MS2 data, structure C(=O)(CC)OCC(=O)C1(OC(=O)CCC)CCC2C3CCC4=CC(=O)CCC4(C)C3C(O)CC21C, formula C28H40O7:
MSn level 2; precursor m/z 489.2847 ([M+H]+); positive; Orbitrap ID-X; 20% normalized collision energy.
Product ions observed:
309.1858 (100), 345.2068 (90), 57.0333 (79), 291.1751 (77), 115.0388 (65), 327.1969 (53), 121.0646 (53), 267.1750 (43)
